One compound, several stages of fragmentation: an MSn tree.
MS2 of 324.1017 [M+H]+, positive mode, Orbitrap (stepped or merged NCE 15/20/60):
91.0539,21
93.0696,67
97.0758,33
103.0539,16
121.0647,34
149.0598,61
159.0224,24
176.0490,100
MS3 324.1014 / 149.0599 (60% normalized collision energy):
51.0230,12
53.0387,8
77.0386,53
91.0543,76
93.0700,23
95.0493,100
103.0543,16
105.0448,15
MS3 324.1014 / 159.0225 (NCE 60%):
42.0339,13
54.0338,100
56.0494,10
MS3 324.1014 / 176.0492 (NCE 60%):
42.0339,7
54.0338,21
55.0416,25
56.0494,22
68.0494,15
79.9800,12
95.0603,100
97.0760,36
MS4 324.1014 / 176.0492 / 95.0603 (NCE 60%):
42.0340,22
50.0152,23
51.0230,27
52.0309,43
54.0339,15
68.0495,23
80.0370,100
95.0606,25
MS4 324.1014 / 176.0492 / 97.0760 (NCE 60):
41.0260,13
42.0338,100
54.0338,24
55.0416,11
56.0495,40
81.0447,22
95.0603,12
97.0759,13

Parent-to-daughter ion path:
C14H18N3O4S+, minus C5H9N3O2S gives C9H9O2+
C14H18N3O4S+, minus C9H11NO2 gives C5H7N2O2S+
What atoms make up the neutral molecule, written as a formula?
C14H17N3O4S
Assigned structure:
Cc1cnn(C)c1S(=O)(=O)NCc1ccccc1CC(=O)O
